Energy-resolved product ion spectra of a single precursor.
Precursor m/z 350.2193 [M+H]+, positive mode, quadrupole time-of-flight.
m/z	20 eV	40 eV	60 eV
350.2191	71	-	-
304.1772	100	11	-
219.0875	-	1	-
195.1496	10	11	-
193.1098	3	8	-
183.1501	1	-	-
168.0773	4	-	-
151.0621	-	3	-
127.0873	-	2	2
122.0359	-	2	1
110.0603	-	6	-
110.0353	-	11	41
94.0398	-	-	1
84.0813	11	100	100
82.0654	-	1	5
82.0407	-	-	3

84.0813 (C5H10N+) becomes the base peak at high energy, while 304.1772 (C15H22N5O2+) holds that role at low energy.
Q: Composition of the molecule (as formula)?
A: C17H27N5O3
Q: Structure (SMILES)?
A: CCOC(=O)c1ncn(C2CCN(C(=O)NC3CCCC3)CC2)c1N
